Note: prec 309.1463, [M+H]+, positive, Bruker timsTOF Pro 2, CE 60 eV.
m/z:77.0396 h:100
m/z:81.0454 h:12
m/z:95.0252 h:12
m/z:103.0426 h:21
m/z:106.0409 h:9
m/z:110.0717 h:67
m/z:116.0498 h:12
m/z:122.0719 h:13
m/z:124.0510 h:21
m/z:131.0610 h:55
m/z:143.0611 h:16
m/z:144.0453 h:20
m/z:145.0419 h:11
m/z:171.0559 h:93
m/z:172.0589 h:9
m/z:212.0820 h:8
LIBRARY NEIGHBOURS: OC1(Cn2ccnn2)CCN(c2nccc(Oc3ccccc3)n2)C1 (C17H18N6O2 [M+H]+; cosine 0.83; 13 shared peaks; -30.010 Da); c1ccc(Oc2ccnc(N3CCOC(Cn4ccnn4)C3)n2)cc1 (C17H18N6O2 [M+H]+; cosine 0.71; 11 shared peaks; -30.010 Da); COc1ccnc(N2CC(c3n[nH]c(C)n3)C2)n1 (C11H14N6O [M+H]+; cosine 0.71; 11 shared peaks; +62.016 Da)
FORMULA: C16H16N6O
FRAGMENTS: 171.0559 C10H7N2O+; 143.0611 C9H7N2+; 124.0510 C5H6N3O+; 122.0719 C6H8N3+; 110.0717 C5H8N3+; 95.0252 C4H3N2O+; 81.0454 C4H5N2+; 77.0396 C6H5+
GROUPS: benzene ring, pyrimidine
SMILES: Cc1nc(C2CN(c3nccc(Oc4ccccc4)n3)C2)n[nH]1
